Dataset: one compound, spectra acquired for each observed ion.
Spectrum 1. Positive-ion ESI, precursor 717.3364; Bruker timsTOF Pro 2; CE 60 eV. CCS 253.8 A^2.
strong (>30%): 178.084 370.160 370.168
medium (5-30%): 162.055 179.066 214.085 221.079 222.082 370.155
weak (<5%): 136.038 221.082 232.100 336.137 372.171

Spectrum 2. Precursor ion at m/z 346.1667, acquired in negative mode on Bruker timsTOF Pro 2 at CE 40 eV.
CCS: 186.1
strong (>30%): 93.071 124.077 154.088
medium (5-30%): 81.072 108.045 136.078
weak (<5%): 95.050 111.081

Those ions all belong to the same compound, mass 347.1736 from 717.3364 as [2M+Na]+, 347.1740 from 346.1667 as [M-H]-.
Formula	C19H25NO5
Fragments	from the [M-H]- precursor, 154.088 C8H12NO2-, 136.078 C8H10NO-, 124.077 C7H10NO-, 93.071 C7H9-, 81.072 C6H9-
Smiles	c1(C(C)(CC(=O)O)NC(=O)C2CC23CCOCC3)cccc(OC)c1
